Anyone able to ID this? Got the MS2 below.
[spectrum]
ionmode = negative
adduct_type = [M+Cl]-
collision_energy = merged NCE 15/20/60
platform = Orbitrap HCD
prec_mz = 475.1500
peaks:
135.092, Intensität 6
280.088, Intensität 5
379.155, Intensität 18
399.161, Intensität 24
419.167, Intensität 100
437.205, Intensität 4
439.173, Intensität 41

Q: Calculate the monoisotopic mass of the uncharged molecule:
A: 440.1824
Q: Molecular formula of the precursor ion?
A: C24H23ClF3N4O-
Q: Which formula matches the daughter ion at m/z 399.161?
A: C24H20FN4O-
Q: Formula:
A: C24H23F3N4O
Q: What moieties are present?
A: amide, aniline nitrogen, benzene ring, pyridine, pyrrolidine, aryl fluoride
Q: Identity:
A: Nav1.1 activator 1
Q: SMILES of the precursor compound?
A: CC(C)c1ccc(NC(=O)c2c(-c3cc(F)ccc3F)ccnc2N2CCC(F)C2)cn1
